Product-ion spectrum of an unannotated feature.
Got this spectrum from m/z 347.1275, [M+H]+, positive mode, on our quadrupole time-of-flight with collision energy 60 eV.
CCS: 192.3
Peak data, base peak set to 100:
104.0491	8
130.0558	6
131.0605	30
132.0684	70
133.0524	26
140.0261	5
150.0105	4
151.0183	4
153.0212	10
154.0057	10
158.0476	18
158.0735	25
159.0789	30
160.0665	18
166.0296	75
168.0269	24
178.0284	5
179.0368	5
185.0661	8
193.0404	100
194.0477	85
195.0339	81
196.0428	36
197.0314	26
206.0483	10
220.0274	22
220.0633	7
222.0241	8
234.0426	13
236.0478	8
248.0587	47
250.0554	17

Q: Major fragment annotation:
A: 248.0587 C12H11ClN3O+; 194.0477 C9H9ClN3+; 193.0404 C12H5N2O+; 132.0684 C8H8N2+; 131.0605 C8H7N2+
Q: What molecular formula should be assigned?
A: C17H19ClN4O2
Q: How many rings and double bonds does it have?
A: 10
Q: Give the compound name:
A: N-[3-chloro-4-(1H-imidazol-1-yl)phenyl]-3-[(2-methylcyclopropyl)formamido]propanamide
Q: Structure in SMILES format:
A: CC1CC1C(=O)NCCC(=O)Nc1ccc(-n2ccnc2)c(Cl)c1
